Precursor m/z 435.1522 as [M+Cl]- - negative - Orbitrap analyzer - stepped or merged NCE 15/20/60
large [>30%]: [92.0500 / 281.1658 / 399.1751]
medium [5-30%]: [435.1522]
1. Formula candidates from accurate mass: C12H24ClF3N10 (+0.5 ppm), C16H34Cl2N4OS (-0.6 ppm), C22H28N2O3S (+1.8 ppm), C13H29ClN6O6 (-2.3 ppm), C19H26F2N2O5 (+4.5 ppm); 54 CHNOPSFCl formulas within 5 ppm
2. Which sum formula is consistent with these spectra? C22H28N2O3S
3. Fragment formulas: 399.1751 C22H27N2O3S-; 281.1658 C18H21N2O-; 92.0500 C6H6N-
4. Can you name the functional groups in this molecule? sulfone; urea; benzene ring
5. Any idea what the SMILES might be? CC(C)(C)c1ccc(CN(C(=O)Nc2ccccc2)C2CCS(=O)(=O)C2)cc1
